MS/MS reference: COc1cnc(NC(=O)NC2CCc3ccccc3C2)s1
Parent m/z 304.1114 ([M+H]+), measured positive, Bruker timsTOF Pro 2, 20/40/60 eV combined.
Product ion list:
88.010 21 C2H4N2S+
89.007 3
91.055 4 C7H7+
116.005 41 C3H4N2OS+
131.028 100 C4H7N2OS+
131.087 5 C10H11+
157.008 3 C5H5N2O2S+
304.112 10 C15H18N3O2S+
CCS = 172.2
